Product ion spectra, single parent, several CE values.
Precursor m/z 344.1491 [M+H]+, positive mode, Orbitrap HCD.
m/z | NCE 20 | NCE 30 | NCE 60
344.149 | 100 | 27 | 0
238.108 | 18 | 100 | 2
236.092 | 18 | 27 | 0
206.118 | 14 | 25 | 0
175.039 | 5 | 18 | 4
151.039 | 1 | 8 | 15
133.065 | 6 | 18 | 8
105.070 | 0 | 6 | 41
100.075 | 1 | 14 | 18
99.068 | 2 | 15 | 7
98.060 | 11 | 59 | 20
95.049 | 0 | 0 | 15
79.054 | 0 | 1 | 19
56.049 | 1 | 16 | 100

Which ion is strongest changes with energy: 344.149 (C19H22NO5+) at the low end, 56.049 (C3H6N+) at the high end.
{"fragments": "238.108 C12H16NO4+; 236.092 C12H14NO4+; 206.118 C12H16NO2+; 175.039 C10H7O3+; 151.039 C8H7O3+; 133.065 C9H9O+; 105.070 C8H9+; 100.075 C5H10NO+", "formula": "C19H21NO5", "smiles": "O=C(O)c1ccc(OCC(O)CN2CCOc3ccccc3C2)cc1"}
